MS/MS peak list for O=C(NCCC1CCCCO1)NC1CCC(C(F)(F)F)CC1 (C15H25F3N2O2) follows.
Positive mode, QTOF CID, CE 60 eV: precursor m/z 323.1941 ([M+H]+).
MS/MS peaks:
[67.055, 39] [C5H7+]  [71.049, 59] [C4H7O+]  [91.054, 37]  [93.071, 31]  [95.086, 100] [C7H11+]  [109.045, 53] [C7H6F+]  [111.061, 71] [C7H8F+]  [131.067, 29] [C7H9F2+]
Collision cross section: 178.7
